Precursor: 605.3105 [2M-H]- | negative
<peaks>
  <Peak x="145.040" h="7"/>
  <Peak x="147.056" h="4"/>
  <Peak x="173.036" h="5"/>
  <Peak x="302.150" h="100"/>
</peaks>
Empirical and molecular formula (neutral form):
C16H21N3O3
Which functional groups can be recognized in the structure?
amide; alcohol; benzene ring; imidazole
Assigned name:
2-(2-oxo-2,3-dihydro-1H-1,3-benzodiazol-1-yl)-N-[(1r,4r)-4-(hydroxymethyl)cyclohexyl]acetamide
Any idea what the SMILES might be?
O=C(Cn1c(=O)[nH]c2ccccc21)NC1CCC(CO)CC1
Instrument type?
Bruker timsTOF Pro 2
CE:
20/40/60 eV combined
CCS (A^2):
285.7
